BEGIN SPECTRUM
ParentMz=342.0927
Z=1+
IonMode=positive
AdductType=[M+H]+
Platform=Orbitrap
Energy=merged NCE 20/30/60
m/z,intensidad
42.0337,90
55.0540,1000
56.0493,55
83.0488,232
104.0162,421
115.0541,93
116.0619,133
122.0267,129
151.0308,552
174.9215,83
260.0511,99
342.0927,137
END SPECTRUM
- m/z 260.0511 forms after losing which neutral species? C5H6O
- Give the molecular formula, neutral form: C16H20ClNO3S
- Rings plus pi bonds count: 7
- Output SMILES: O=C(C1CCC1)N1CCC(c2ccccc2Cl)S(=O)(=O)CC1
